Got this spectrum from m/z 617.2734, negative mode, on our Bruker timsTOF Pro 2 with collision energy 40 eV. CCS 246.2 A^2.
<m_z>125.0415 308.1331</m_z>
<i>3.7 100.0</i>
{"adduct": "[2M-H]-", "neutral_mass": "309.1399", "formula": "C16H23NO3S", "fragments": "308.1331 C16H22NO3S-; 125.0415 C7H9S-", "groups": "carboxylic acid, amide, piperidine, thiophene", "name": "3-{1-[3-(propan-2-yl)thiophene-2-carbonyl]piperidin-3-yl}propanoic acid", "smiles": "CC(C)c1ccsc1C(=O)N1CCCC(CCC(=O)O)C1"}
